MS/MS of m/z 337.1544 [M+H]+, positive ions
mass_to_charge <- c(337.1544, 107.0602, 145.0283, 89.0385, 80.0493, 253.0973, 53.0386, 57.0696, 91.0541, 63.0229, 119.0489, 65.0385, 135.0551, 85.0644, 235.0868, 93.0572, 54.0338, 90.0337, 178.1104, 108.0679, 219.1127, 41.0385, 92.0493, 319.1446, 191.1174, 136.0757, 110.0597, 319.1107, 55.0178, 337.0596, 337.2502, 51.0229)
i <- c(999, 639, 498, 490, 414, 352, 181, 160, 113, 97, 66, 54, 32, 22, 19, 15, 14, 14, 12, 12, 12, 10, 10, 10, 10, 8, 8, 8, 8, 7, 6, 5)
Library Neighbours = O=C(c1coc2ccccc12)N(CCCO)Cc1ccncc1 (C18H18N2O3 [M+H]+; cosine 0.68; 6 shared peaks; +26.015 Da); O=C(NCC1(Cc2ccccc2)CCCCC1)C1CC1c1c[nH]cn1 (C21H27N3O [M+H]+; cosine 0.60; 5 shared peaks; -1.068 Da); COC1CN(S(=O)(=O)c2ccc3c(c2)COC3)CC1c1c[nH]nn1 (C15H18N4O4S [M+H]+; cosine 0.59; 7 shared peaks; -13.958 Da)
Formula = C20H20N2O3
Smiles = c1ccc2cc(C(=O)Nc3ccc(NC(=O)CC(C)C)cc3)oc2c1
Name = N-{4-[(3-methylbutanoyl)amino]phenyl}-1-benzofuran-2-carboxamide
Instrument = Orbitrap ID-X, MSn scans merged into one pseudo-MS2
Collision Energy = stepped or merged NCE 20/40/45/60
